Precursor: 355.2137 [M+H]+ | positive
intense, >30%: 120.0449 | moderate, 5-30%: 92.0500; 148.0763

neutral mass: 354.2056
candidate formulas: C20H26N4O2 (+2.4 ppm), C17H30ClF3N2 (+4.1 ppm), C15H27ClN8 (+4.8 ppm), C16H32ClFN2O3 (-6.0 ppm), C19H30O6 (+6.2 ppm); 38 CHNOPSFCl formulas within 10 ppm
formula: C20H26N4O2
rdbe: 10
smiles: CCc1nnc(C23CCCC2CN(C(=O)c2cc[nH]c2C2CCC2)C3)o1
instrument: Bruker timsTOF Pro 2
collision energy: 60 eV
ccs: 184.4
